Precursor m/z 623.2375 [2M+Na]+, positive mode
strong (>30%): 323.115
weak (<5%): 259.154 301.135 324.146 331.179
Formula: C12H20N4O3S
Instrument: Bruker timsTOF Pro 2
Collision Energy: 40 eV
Ccs: 234.3
